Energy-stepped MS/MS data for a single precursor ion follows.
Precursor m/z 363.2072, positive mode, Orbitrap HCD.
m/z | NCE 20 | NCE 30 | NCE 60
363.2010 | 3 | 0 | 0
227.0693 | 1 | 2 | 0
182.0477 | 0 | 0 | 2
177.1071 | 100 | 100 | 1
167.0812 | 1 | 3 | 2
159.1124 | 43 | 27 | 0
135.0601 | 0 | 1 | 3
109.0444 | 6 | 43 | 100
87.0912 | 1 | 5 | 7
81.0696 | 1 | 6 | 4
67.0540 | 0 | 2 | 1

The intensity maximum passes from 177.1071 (C12H14F+) at low energy to 109.0444 (C7H6F+) at high energy.
Which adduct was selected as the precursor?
[M+H]+
State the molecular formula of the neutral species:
C20H27FN2O3
Give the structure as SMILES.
CC(O)C(=O)N1CCN(C(=O)C2(c3ccc(F)cc3)CCCCC2)CC1
